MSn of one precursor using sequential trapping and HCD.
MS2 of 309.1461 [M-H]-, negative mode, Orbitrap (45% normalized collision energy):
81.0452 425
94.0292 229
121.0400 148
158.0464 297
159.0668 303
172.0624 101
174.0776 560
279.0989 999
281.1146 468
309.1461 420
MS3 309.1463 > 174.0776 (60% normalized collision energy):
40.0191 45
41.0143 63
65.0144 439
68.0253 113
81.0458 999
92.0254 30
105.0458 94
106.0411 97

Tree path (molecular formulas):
C16H17N6O- -(C8H9NO)-> C8H8N5-
1. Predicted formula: C16H18N6O
2. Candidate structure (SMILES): CCOc1ccc(CNc2cc(-n3ccnc3C)ncn2)cn1
